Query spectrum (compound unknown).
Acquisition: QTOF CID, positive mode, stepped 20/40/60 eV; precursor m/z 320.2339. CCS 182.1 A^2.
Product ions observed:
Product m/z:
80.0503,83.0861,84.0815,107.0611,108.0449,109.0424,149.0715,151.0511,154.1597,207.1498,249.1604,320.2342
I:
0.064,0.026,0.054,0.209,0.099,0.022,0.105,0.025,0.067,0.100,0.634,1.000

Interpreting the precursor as [M+H]+ gives M = 320.2339 - 1.0073, i.e. 319.2266 Da.
Candidate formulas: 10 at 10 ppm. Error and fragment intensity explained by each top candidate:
C11H29N9S -0.1 ppm, 63%
C18H29N3O2 +2.0 ppm, 98%
C13H30ClN7 +4.7 ppm, 77%
C11H26FN9O +6.9 ppm, 67%
C13H27F2N7 -9.3 ppm, 15%
Top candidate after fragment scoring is C18H29N3O2 at +2.0 ppm with RDBE 6.
Annotated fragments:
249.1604 C14H21N2O2+, loss of pyrrolidine (C4H9N)
207.1498 C12H19N2O+, loss of C6H11NO
154.1597 C10H20N+, loss of C8H10N2O2
149.0715 C8H9N2O+, loss of C10H21NO
108.0449 C6H6NO+, loss of C12H24N2O
107.0611 C6H7N2+, loss of C12H23NO2
80.0503 C5H6N+, loss of C13H24N2O2
Parts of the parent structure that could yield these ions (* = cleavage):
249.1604 *CC(CC(C)C)NC(=O)c1c(C2CC2)noc1C
154.1597 *C(CC(C)C)CN1CCCC1
108.0449 *c1onc(C2CC2)c1*
Result: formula C18H29N3O2, SMILES Cc1onc(C2CC2)c1C(=O)NC(CC(C)C)CN1CCCC1
The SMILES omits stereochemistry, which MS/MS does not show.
